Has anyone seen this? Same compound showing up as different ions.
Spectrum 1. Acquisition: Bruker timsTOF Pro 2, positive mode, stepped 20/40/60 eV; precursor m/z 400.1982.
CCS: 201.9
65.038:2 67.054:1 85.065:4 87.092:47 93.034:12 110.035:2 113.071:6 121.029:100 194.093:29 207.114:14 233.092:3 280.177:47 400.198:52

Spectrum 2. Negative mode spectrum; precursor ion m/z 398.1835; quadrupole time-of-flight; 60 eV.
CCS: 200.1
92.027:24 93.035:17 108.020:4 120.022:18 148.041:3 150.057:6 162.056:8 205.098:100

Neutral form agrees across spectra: 399.1909 from 400.1982 as [M+H]+; 399.1908 from 398.1835 as [M-H]-.
FORMULA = C20H25N5O4
FRAGMENTS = from the [M+H]+ precursor, 280.177 C13H22N5O2+, 207.114 C11H15N2O2+, 194.093 C9H12N3O2+, 121.029 C7H5O2+, 87.092 C4H11N2+
SMILES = O=C(Nc1cnn(CC2CCCO2)c1)N1CCN(C(=O)c2ccc(O)cc2)CC1
NAME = 4-(4-hydroxybenzoyl)-N-{1-[(oxolan-2-yl)methyl]-1H-pyrazol-4-yl}piperazine-1-carboxamide
